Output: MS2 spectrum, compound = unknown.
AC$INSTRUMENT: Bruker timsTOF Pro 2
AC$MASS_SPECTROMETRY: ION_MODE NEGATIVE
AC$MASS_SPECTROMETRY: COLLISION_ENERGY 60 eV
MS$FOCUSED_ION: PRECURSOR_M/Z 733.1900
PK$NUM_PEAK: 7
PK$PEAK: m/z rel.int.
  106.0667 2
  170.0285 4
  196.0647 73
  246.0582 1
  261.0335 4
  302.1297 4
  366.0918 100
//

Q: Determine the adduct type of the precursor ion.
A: [2M-H]-
Q: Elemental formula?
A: C19H17N3O3S
Q: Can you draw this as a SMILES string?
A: Cc1ccc(NS(=O)(=O)c2cccc(C(=O)Nc3cccnc3)c2)cc1
